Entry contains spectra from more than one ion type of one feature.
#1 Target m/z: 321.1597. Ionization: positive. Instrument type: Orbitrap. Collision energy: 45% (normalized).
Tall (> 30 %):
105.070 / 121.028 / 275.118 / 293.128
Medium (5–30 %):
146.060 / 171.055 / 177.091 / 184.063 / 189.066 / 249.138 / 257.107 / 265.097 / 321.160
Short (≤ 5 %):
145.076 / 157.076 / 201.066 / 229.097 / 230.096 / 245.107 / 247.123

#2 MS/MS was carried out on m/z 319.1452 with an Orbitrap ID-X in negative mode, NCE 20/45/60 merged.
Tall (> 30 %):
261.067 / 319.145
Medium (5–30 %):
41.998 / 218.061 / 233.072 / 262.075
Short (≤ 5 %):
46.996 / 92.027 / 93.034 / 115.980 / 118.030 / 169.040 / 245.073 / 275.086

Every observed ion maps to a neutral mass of 320.1524 from 321.1597 as [M+H]+, 320.1525 from 319.1452 as [M-H]-.
Predicted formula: C20H20N2O2
Fragment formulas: from the [M+H]+ precursor, 293.128 C18H17N2O2+; 275.118 C18H15N2O+; 146.060 C9H8NO+; 121.028 C7H5O2+; 105.070 C8H9+
What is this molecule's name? 4-isobutoxy-N-(5-quinolinyl)benzamide
Structure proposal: CC(C)COc1ccc(C(=O)Nc2cccc3ncccc23)cc1
